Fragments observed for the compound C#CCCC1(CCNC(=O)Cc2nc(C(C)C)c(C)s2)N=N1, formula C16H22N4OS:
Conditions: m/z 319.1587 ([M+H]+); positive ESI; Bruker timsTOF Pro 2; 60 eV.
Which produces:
77.039:46[C6H5+] 79.055:26[C6H7+] 91.055:38[C7H7+] 99.027:100 113.043:87 139.046:40[C7H9NS+] 140.053:21[C7H10NS+] 154.069:37[C8H12NS+]
CCS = 178.0
